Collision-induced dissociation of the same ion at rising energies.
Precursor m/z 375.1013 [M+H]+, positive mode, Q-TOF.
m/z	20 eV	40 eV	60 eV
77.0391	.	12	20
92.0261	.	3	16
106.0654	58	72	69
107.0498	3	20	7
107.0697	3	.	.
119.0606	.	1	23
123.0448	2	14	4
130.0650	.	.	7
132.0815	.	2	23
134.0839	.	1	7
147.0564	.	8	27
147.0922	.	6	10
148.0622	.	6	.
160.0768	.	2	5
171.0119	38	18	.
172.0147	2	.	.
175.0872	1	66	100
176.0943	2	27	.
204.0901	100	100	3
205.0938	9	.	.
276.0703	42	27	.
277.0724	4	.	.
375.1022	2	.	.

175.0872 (C10H11N2O+) becomes the base peak at high energy, while 204.0901 (C11H12N2O2+) holds that role at low energy.
{"fragments": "276.0703 C14H14NO3S+; 204.0901 C11H12N2O2+; 176.0943 C10H12N2O+; 175.0872 C10H11N2O+; 171.0119 C7H7O3S+; 147.0564 C8H7N2O+; 132.0815 C9H10N+; 119.0606 C7H7N2+", "formula": "C18H18N2O5S", "smiles": "COc1ccc(S(=O)(=O)Nc2ccc(CN3C(=O)CCC3=O)cc2)cc1"}
